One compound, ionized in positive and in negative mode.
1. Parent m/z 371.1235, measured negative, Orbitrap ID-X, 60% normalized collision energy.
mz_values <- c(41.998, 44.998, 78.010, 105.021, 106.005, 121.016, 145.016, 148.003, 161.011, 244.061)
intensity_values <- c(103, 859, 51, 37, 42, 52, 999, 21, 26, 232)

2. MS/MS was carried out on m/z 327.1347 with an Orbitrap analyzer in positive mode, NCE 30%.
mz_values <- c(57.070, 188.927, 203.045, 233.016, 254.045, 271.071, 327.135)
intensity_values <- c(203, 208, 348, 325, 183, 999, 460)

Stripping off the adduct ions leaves 326.1253 from 371.1235 as [M+HCOO]-, 326.1274 from 327.1347 as [M+H]+.
1. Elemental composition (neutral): C18H18N2O4
2. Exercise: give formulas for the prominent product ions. from the [M+HCOO]- precursor, 145.016 C8H3NO2-; 121.016 C6H3NO2-; 106.005 C6H2O2-; 78.010 C5H2O-; 41.998 CNO-
3. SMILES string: CC(C)CNC(=O)c1ccc2c(c1)C(=O)N(Cc1ccco1)C2=O
